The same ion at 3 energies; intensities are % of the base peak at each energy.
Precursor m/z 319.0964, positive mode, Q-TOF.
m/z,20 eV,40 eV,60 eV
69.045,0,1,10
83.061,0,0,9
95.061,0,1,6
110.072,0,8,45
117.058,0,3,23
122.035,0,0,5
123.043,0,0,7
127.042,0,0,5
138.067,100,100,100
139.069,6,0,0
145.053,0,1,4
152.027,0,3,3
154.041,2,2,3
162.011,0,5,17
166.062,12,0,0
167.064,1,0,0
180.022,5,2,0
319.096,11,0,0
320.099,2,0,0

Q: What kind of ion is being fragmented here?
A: [M+H]+
Q: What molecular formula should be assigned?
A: C15H15ClN4O2
Q: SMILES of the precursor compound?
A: Cc1cc(NC(=O)C(=O)N2CCc3cc(Cl)ccc32)nn1C
